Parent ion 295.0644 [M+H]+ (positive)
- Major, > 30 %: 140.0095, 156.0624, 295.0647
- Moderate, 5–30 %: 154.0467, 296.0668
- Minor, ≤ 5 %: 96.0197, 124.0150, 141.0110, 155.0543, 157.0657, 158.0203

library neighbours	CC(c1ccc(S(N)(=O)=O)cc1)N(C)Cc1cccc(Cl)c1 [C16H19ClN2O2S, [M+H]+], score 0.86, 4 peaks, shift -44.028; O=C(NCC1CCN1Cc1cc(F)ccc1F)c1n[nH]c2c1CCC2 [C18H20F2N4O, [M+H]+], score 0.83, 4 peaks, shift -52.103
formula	C12H8F2N4O3
precursor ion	C12H9F2N4O3+
rdbe	10
groups	amide, nitro, benzene ring, pyrazole, aryl fluoride
name	4,6-difluoro-1-(4-nitro-1H-pyrazole-3-carbonyl)-2,3-dihydro-1H-indole
smiles	O=C(c1n[nH]cc1[N+](=O)[O-])N1CCc2c(F)cc(F)cc21
instrument	Bruker timsTOF Pro 2
collision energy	20 eV
ccs	158.7
